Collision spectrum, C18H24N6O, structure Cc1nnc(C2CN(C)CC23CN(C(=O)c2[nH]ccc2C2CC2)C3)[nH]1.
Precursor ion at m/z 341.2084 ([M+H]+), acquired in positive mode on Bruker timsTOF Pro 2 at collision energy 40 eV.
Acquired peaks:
M/Z,norm. int.,label
84.056,3,C3H6N3+
106.066,26,C7H8N+
108.081,6,C7H10N+
134.072,6,C7H8N3+
136.088,11,C7H10N3+
148.088,37,C8H10N3+
160.088,5,C9H10N3+
163.099,14,C8H11N4+
165.114,18,C8H13N4+
177.078,3,C8H9N4O+
177.114,13,C9H13N4+
179.130,50,C9H15N4+
191.093,6,C9H11N4O+
191.130,10,C10H15N4+
208.157,100,C10H18N5+
234.135,9,C11H16N5O+
CCS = 188.7
